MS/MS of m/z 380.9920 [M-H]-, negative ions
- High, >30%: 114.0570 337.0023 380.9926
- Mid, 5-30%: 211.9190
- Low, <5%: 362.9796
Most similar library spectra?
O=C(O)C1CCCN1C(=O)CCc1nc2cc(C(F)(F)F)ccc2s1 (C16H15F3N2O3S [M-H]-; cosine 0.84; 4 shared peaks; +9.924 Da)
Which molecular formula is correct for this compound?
C15H15BrN2O3S
The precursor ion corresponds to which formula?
C15H14BrN2O3S-
Suggested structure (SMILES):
O=C(O)C1CCCN1C(=O)CCc1nc2cc(Br)ccc2s1
Which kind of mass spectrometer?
Bruker timsTOF Pro 2
CE:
20 eV
Collision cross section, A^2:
184.4
